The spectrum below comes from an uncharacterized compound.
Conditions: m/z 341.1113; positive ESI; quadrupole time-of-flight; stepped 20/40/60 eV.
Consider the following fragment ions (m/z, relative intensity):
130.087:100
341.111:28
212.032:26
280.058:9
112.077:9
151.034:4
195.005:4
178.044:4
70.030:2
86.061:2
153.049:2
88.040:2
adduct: [M+H]+
formula: C14H20N4O2S2
name: 4-({4-amino-5,6-dimethylthieno[2,3-d]pyrimidin-2-yl}sulfanyl)-N-(2-hydroxyethyl)butanamide
smiles: Cc1sc2nc(SCCCC(=O)NCCO)nc(N)c2c1C
